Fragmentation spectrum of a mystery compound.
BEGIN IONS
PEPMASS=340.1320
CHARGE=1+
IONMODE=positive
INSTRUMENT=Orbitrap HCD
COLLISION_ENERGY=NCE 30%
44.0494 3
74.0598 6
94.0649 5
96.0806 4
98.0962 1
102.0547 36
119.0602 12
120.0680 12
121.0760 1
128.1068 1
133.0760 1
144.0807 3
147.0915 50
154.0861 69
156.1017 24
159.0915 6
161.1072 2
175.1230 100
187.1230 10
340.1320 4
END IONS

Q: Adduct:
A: [M+H]+
Q: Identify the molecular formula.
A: C15H21N3O4S
Q: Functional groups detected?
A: ester; methoxy; tertiary amine; aniline nitrogen; sulfonamide; benzene ring; piperidine
Q: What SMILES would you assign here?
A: COC(=O)CN1CCC(N2c3ccccc3N(C)S2(=O)=O)CC1
